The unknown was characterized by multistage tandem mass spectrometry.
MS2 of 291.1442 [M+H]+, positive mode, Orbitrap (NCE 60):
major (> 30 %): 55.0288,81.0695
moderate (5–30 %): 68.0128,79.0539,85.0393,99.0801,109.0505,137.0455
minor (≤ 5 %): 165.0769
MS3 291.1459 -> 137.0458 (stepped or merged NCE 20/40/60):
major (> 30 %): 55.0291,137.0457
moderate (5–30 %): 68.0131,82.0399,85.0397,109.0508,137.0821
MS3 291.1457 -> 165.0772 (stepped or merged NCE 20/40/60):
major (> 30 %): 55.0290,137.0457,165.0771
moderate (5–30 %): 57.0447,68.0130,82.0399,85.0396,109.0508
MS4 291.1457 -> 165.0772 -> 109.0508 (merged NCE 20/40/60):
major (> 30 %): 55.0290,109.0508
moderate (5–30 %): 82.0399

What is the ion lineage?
C14H19N4O3+ -(C9H14O2)-> C5H5N4O+
C14H19N4O3+ -(C7H10O2)-> C7H9N4O+ -(C3H4O)-> C4H5N4+
Formula	C14H18N4O3
Smiles	CCOc1cnc(-c2noc(C3(O)CCCCC3)n2)cn1
